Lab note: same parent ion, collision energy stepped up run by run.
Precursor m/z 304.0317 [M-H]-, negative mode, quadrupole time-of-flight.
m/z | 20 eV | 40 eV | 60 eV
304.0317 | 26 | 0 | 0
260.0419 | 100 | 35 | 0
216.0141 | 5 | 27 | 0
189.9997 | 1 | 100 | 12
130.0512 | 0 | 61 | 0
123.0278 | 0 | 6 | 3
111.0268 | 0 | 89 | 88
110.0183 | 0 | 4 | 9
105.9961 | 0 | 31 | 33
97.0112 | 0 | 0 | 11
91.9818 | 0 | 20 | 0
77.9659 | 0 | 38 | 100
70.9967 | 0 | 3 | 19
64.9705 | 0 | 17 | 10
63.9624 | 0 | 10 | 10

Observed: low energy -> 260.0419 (C10H14NO3S2-) base peak; high energy -> 77.9659 (NO2S-) base peak.
Question: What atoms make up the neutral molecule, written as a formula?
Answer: C11H15NO5S2
Question: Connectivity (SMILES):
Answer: Cc1cc(C)c(S(=O)(=O)N2CCOC(C(=O)O)C2)s1
